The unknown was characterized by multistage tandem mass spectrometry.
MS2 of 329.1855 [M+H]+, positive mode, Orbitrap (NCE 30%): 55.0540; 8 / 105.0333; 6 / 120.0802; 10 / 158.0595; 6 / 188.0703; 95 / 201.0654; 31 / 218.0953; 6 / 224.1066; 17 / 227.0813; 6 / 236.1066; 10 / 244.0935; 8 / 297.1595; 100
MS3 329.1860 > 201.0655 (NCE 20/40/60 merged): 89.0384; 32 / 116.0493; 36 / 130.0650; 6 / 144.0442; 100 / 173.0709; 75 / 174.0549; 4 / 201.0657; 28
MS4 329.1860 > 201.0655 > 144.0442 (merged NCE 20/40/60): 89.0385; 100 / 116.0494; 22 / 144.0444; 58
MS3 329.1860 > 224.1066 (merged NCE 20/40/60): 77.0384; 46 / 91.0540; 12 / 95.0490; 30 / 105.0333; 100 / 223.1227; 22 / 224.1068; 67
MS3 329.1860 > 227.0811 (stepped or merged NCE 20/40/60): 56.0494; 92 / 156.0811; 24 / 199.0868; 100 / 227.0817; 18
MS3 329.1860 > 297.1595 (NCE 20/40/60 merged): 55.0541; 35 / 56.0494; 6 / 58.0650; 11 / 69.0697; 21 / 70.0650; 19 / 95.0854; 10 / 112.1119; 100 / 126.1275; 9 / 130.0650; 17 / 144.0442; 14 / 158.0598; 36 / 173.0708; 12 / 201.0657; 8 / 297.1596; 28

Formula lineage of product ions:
C19H25N2O3+ -(C8H16O)-> C11H9N2O2+ -(C2H3NO)-> C9H6NO+
C19H25N2O3+ -(C4H11NO2)-> C15H14NO+
C19H25N2O3+ -(C6H14O)-> C13H11N2O2+
C19H25N2O3+ -(CH4O)-> C18H21N2O2+
Which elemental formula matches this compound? C19H24N2O3. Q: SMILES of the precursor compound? COC(=O)c1cn(CC(=O)N2C(C)CCCC2C)c2ccccc12.
